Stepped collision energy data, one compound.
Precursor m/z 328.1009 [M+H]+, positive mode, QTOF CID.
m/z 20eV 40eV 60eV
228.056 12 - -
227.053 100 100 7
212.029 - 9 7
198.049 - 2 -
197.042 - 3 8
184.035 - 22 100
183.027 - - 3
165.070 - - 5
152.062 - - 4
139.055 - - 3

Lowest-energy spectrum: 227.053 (C14H11OS+) on top. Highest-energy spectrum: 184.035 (C12H8S+) on top.
Q: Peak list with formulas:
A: 227.053 C14H11OS+, 184.035 C12H8S+
Q: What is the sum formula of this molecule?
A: C18H17NO3S
Q: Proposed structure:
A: Cc1ccc(C(=O)N2CC(C(=O)O)C2)c(Sc2ccccc2)c1
Q: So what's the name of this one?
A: 1-[4-methyl-2-(phenylsulfanyl)benzoyl]azetidine-3-carboxylic acid
